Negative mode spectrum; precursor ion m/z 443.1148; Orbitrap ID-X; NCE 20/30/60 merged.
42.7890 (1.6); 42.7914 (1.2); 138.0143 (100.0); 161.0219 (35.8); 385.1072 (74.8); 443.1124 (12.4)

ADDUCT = [M-H]-
FORMULA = C21H23F3O5S
RDBE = 9
GROUPS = carboxylic acid; thioether; benzene ring; trifluoromethyl
SMILES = CCOC(COc1ccc(C(F)(F)F)cc1)CSc1ccc(OCC(=O)O)c(C)c1
NAME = Seladelpar
